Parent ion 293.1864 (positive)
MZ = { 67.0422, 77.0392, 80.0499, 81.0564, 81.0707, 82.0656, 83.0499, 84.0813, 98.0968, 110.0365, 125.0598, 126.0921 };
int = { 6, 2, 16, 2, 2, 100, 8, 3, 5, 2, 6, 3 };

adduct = [M+H]+
formula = C16H24N2O3
diagnostic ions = 84.0813 = tetrahydropyridinium (piperidine type)
groups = amide; methoxy; secondary amine; benzene ring; piperidine
smiles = COc1cccc(OCCNC(=O)CC2CCNCC2)c1
instrument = Bruker timsTOF Pro 2
collision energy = 60 eV
ccs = 167.1
